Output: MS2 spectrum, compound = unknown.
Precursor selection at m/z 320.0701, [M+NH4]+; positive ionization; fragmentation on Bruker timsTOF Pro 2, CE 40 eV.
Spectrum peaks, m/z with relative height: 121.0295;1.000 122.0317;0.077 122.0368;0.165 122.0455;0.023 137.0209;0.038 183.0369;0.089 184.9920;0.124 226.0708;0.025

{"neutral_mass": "302.0361", "fragments": "184.9920 C7H5O4S+; 121.0295 C7H5O2+", "formula": "C14H10N2O4S", "groups": "aniline nitrogen; nitrile; sulfonamide; benzene ring", "smiles": "N#Cc1ccccc1NS(=O)(=O)c1ccc2c(c1)OCO2"}
